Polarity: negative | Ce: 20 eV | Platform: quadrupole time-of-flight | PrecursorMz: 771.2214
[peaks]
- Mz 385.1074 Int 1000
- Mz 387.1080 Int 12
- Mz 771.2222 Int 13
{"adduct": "[2M-H]-", "neutral_mass": "386.1148", "formula": "C16H22N2O7S", "fragments": "385.1074 C16H21N2O7S-"}
